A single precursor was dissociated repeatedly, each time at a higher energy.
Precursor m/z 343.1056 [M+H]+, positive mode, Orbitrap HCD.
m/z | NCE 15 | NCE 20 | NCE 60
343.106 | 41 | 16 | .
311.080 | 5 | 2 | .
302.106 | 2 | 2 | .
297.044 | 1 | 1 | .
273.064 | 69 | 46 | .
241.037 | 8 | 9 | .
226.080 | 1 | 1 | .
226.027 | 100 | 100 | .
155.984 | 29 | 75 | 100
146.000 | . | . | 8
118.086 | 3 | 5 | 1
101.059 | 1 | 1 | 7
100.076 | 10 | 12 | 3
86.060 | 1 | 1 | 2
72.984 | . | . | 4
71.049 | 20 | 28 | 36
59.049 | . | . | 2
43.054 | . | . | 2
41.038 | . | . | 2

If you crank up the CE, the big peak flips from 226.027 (C10H9ClNO3+) to 155.984 (C6H3ClNO2+).
1. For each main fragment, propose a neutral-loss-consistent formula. 273.064 C11H14ClN2O4+; 226.027 C10H9ClNO3+; 155.984 C6H3ClNO2+; 100.076 C5H10NO+; 71.049 C4H7O+
2. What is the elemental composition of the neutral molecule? C15H19ClN2O5
3. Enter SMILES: COC(=O)CCCNC(=O)c1cnc(OC2CCOC2)c(Cl)c1
